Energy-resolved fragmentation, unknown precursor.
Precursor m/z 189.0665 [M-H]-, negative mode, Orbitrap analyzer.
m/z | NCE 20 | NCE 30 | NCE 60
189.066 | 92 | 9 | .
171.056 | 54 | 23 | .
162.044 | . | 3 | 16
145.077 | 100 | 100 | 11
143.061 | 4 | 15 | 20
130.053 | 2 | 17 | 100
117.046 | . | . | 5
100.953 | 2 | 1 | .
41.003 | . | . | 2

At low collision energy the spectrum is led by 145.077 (C9H9N2-); at high energy, 130.053 (C8H6N2-) takes over.
Q: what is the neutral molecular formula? C10H10N2O2. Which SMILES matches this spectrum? O=C(O)CCc1nc2ccccc2[nH]1. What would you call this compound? Procodazole.
